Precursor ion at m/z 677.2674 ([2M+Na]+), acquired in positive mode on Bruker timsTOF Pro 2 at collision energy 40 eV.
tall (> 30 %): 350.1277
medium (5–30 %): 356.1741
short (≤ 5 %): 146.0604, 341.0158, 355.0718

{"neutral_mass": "327.1383", "formula": "C18H18FN3O2", "fragments": "350.1277 C18H18FN3NaO2+, 146.0604 C9H8NO+", "smiles": "c1ccc(N2CCCC(NC(=O)Cc3cccnc3)C2=O)c(F)c1"}
